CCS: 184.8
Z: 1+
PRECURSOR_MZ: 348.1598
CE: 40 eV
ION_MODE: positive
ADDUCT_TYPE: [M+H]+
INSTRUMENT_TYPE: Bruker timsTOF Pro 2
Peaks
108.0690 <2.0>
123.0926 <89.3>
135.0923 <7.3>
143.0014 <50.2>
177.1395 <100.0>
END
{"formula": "C17H22ClN5O", "smiles": "C1CC1Cn1ccnc1C1N(C(=O)c2nn(C)cc2Cl)CC1(C)C"}
